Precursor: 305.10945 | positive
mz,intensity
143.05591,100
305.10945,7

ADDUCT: [M+H]+
CANDIDATE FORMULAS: C9H22FN2O4PS (-0.1 ppm), C16H14F2N2O2 (-0.5 ppm), C10H16N4O7 (+0.9 ppm); 26 CHNOPSFCl formulas within 5 ppm
FORMULA: C10H16N4O7
FRAGMENTS: 143.05591 C4H7N4O2+
RDBE: 5
SMILES: Nc1nc(=O)c(OC2OC(CO)C(O)C(O)C2O)c(N)[nH]1
NAME: Vicine
REPORTED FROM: Vicia faba, Momordica charantia and others
INSTRUMENT: Orbitrap ID-X
COLLISION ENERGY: NCE 20
